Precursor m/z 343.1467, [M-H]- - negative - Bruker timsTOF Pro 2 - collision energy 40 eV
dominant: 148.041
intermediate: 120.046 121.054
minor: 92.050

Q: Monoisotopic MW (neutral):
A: 344.1536
Q: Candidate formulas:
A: C19H21FN2O3 (+1.0 ppm), C13H22FN6O2P (+4.0 ppm), C11H22F2N4O6 (+9.4 ppm); 60 CHNOPSFCl formulas within 10 ppm
Q: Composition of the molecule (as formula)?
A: C19H21FN2O3
Q: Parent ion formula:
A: C19H20FN2O3-
Q: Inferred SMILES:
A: CCC(=O)NCC(=O)Nc1ccc(OCc2cccc(F)c2)cc1C
